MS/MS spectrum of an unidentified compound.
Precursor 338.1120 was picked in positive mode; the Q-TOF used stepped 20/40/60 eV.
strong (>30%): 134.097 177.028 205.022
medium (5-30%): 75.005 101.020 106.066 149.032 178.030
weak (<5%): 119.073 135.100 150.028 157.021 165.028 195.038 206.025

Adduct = [M+H]+
Neutral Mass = 337.1038
Precursor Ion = C16H15F3N3O2+
Fragments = 205.022 C7H4F3N2O2+; 177.028 C6H4F3N2O+; 134.097 C9H12N+
Formula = C16H14F3N3O2
Rdbe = 10
Groups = amide, benzene ring, trifluoromethyl
Smiles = CC1Cc2ccccc2N1C(=O)Cn1nc(C(F)(F)F)ccc1=O
